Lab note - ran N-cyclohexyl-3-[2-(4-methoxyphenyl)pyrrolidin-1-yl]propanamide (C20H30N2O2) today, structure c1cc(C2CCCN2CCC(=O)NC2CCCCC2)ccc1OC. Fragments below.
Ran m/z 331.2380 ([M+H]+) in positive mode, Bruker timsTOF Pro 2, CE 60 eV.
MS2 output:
77.0387:8 91.0545:24 103.0545:4 105.0701:6 107.0492:6 119.0496:4 121.0651:100 128.0625:8 129.0700:8 131.0494:11 146.0729:21 161.0964:19
